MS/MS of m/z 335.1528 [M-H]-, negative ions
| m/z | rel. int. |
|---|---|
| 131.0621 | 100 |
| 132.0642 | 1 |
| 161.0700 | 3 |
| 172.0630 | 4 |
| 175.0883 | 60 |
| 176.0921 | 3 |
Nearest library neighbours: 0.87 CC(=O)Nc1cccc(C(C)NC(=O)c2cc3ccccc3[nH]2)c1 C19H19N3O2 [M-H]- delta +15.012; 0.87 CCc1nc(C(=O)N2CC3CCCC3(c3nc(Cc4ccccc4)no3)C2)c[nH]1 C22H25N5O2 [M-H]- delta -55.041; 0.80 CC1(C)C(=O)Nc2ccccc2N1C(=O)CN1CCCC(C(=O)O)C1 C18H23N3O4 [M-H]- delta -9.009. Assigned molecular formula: C19H20N4O2. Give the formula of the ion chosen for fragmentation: C19H19N4O2-. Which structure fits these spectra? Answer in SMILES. CC(=O)Nc1ccc(C)cc1NCc1nc(-c2cccc(C)c2)no1. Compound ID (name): N-[4-methyl-2-({[3-(3-methylphenyl)-1,2,4-oxadiazol-5-yl]methyl}amino)phenyl]acetamide. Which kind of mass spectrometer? Bruker timsTOF Pro 2. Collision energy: 20/40/60 eV combined. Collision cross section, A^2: 191.0.
